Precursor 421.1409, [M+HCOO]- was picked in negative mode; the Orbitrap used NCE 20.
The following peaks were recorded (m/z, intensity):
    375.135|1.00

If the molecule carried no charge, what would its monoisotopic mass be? 376.1423. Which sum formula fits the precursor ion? C23H21N2O6-. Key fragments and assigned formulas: 375.135 C22H19N2O4-. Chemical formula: C22H20N2O4. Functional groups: lactone; amide; benzene ring. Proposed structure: O=C(Nc1cccc(NC(=O)c2ccccc2)c1)C1C2CC3OC(=O)C1C3C2. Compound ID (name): 2-oxo-N-{3-[(phenylcarbonyl)amino]phenyl}hexahydro-2H-3,5-methanocyclopenta[b]furan-7-carboxamide.
